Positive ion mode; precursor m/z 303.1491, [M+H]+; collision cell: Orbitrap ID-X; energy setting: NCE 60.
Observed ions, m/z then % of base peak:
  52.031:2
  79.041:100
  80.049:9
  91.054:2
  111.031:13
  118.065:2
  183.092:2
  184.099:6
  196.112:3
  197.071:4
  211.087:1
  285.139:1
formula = C20H18N2O
smiles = Cc1ccc(N(Cc2ccccc2)C(=O)c2ccncc2)cc1
name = N-benzyl-N-(4-methylphenyl)pyridine-4-carboxamide
